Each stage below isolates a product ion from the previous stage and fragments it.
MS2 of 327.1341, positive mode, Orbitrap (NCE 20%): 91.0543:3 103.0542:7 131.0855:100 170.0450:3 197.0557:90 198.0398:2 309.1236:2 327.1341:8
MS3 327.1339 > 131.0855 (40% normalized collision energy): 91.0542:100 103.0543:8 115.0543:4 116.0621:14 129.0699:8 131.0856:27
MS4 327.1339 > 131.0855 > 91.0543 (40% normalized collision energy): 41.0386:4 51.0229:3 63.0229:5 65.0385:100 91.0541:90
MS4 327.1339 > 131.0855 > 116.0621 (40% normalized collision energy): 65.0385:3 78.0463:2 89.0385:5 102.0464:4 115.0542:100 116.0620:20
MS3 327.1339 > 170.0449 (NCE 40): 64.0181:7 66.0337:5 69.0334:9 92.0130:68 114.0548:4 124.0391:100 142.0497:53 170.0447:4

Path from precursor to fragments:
C18H19N2O4+ -(C8H8N2O4)-> C10H11+ -(C3H4)-> C7H7+
C18H19N2O4+ -(C8H8N2O4)-> C10H11+ -(CH3)-> C9H8+
1. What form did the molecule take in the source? [M+H]+
2. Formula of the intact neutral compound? C18H18N2O4
3. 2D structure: COc1cc(C(=O)O)nc(C(=O)NCC2(c3ccccc3)CC2)c1
